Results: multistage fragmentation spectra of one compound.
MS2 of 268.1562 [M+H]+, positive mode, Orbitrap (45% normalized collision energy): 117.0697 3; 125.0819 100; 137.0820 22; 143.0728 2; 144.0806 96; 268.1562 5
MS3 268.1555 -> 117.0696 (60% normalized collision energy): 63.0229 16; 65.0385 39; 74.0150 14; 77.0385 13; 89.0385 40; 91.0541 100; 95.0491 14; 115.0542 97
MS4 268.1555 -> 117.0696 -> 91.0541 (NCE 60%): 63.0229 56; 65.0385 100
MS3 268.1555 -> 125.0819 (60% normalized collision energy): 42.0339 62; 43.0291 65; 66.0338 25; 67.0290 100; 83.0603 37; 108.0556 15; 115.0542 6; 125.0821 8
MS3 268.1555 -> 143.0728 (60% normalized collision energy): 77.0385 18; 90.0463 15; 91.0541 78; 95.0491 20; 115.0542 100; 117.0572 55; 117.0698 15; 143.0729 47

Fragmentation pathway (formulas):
C15H18N5+ -(C10H9N)-> C5H9N4+
C15H18N5+ -(C5H9N4)-> C10H9N+
1. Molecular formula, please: C15H17N5
2. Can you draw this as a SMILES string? Cc1cc(N)nc(NCCc2c[nH]c3ccccc23)n1
